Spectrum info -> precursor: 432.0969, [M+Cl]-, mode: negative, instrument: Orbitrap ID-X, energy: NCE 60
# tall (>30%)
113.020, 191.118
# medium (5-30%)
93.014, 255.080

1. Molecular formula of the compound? C18H21F2N3O3S
2. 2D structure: CC(C)CN1CCn2cc(S(=O)(=O)NCc3ccc(F)cc3F)cc2C1=O
